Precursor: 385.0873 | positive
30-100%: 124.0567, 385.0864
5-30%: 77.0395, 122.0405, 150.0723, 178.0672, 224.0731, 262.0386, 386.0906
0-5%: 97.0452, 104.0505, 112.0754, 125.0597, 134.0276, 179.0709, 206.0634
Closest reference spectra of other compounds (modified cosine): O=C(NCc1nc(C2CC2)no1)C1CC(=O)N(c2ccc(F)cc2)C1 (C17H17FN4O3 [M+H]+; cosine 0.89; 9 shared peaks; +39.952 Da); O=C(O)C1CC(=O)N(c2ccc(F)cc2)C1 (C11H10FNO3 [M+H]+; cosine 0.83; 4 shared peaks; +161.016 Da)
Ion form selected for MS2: [M+H]+
State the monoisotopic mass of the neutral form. 384.0791
Formula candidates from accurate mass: C16H17FN2O6S (+2.3 ppm), C13H22Cl2N4O3S (+2.8 ppm), C10H18Cl2N8O4 (-7.2 ppm), C24H14ClFN2 (-7.6 ppm); 192 CHNOPSFCl formulas within 10 ppm
Formula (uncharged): C16H17FN2O6S
Identify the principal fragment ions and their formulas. 262.0386 C9H12NO6S+, 178.0672 C10H9FNO+, 150.0723 C9H9FN+, 124.0567 C7H7FN+, 122.0405 C7H5FN+
Please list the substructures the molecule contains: carboxylic acid, amide, lactam, sulfone, benzene ring, aryl fluoride
Name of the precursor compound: 4-[1-(2-fluorophenyl)-5-oxopyrrolidine-3-carbonyl]-1,1-dioxo-1lambda6-thiomorpholine-3-carboxylic acid
Deduced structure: O=C(O)C1CS(=O)(=O)CCN1C(=O)C1CC(=O)N(c2ccccc2F)C1
MS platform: Bruker timsTOF Pro 2
Energy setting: 20/40/60 eV combined
CCS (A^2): 205.2
